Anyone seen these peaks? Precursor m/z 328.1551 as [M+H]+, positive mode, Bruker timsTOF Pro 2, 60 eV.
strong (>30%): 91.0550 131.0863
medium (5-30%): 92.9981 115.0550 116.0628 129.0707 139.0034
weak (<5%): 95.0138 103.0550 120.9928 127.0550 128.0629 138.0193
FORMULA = C19H21NO4
SMILES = C1(N(CCC)C(=O)c2cc(C(=O)O)co2)CCc2ccccc2C1
